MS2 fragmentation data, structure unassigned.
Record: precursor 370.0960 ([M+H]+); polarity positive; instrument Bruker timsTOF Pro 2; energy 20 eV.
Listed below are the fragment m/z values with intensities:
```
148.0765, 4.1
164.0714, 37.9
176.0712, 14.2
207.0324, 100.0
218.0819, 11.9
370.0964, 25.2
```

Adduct [M+H]+ -> M = 370.0960 - 1.0073 = 369.0887 Da
Elemental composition C19H16ClN3O3 (+1.9 ppm, RDBE 13), picked from 129 formulas within 10 ppm.
Explained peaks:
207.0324 C10H8ClN2O+, loss of C9H9NO2
176.0712 C10H10NO2+, loss of C9H7ClN2O
164.0714 C9H10NO2+, loss of C10H7ClN2O
148.0765 C9H10NO+, loss of C10H7ClN2O2
Rough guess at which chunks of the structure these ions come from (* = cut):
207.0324 *CCc1nc(-c2cccc(Cl)c2)no1
176.0712 *CN1C(=O)C(C)Oc2ccccc21
164.0714 *N1C(=O)C(C)Oc2ccccc21
Candidate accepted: c1(Cl)cccc(-c2noc(CCN3C(=O)C(C)Oc4ccccc43)n2)c1, C19H16ClN3O3.
